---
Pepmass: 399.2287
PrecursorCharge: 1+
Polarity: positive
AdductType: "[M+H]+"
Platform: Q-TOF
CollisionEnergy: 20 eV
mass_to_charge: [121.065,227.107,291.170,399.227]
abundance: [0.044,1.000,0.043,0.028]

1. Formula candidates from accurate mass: C18H33F3N2O2S (-0.2 ppm), C16H30N8O2S (+0.5 ppm), C23H30N2O4 (+2.2 ppm), C20H34ClF3O2 (+3.7 ppm), C22H33F2O2P (+7.0 ppm); 67 CHNOPSFCl formulas within 10 ppm
2. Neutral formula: C23H30N2O4
3. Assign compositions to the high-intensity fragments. 291.170 C16H23N2O3+, 227.107 C15H15O2+, 121.065 C8H9O+
4. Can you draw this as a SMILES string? COc1ccc(C(NC(=O)N2CC(C)C(C)(CO)C2)c2ccccc2OC)cc1
